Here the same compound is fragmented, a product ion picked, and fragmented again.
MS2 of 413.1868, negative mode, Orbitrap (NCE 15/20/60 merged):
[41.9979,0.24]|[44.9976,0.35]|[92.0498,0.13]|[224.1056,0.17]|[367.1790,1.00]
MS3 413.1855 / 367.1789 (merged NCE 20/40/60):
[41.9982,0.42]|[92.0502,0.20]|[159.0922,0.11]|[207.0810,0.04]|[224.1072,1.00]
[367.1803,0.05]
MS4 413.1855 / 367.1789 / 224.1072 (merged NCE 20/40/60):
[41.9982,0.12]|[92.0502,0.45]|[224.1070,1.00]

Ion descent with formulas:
C26H25N2O3-, minus CH2O2 gives C25H23N2O-, minus C10H9N gives C15H14NO-
What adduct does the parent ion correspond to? [M+HCOO]-. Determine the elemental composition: C25H24N2O. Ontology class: Diphenylmethanes. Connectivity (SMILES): O=C(CC(c1ccccc1)c1ccccc1)NCCc1c[nH]c2ccccc12.
